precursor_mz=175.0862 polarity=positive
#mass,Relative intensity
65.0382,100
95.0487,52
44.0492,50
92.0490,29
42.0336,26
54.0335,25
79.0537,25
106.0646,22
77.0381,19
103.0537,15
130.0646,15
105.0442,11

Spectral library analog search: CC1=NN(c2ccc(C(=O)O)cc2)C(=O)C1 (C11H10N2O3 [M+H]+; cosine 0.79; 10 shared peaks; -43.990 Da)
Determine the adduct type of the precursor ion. [M+H]+
neutral_monoisotopic_mass: 174.0793
Suggest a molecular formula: C10H10N2O
Best-matching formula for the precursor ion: C10H11N2O+
What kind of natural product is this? Alkaloids; Anthranilic acid alkaloids
Compound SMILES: CC1=NN(c2ccccc2)C(=O)C1
Library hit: edaravone
Which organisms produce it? Homo sapiens
Instrument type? Orbitrap ID-X
CE: 60% (normalized)
